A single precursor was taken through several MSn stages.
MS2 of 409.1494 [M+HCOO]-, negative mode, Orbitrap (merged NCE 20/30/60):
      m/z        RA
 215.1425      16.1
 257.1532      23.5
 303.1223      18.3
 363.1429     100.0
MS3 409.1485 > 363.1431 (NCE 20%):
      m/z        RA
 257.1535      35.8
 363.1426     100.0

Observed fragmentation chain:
C20H25O9- -(CH2O2)-> C19H23O7-
Neutral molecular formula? C19H24O7. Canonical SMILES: C=C1CC23CC1CCC2C12OC(=O)C(C)(C(O)C(O)C1O)C2C3C(=O)O. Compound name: Gibberellin A79.
